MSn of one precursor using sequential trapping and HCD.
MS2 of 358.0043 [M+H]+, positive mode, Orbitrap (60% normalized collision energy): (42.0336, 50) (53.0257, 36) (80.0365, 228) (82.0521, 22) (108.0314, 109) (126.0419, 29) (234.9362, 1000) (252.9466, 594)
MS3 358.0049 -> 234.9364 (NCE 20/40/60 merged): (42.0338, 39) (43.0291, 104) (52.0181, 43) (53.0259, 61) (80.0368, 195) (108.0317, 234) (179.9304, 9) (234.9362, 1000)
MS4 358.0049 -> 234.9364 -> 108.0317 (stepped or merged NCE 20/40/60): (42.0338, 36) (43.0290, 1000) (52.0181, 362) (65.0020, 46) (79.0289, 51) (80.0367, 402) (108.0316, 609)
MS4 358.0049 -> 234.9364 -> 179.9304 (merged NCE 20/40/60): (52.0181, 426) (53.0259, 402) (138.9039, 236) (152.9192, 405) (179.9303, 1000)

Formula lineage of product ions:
C12H13IN3O2+ -(C7H9NO)-> C5H4IN2O+ -(I)-> C5H4N2O+
C12H13IN3O2+ -(C7H9NO)-> C5H4IN2O+ -(C2HNO)-> C3H3IN+
1. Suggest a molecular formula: C12H12IN3O2
2. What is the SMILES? COc1cccc(NC(=O)c2nn(C)cc2I)c1
